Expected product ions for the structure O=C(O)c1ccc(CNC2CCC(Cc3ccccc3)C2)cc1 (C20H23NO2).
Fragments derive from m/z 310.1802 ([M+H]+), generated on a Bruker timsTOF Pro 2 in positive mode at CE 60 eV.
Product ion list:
tall: 91.0553 [C7H7+],107.0500 [C7H7O+]
medium: 77.0393 [C6H5+],79.0554 [C6H7+],135.0450 [C8H7O2+]
short: 115.0547 [C9H7+],117.0707 [C9H9+]
